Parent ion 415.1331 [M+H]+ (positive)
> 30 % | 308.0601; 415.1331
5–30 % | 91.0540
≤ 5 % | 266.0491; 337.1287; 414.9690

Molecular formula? C22H18N6OS. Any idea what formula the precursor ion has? C22H19N6OS+. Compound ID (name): N-BENZYL-2-[(9-PHENYLPYRAZOLO[1,5-A][1,2,4]TRIAZOLO[3,4-C]PYRAZIN-3-YL)SULFANYL]ACETAMIDE. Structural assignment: O=C(CSc1nnc2c3cc(-c4ccccc4)nn3ccn12)NCc1ccccc1. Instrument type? Orbitrap ID-X. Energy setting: NCE 20%.
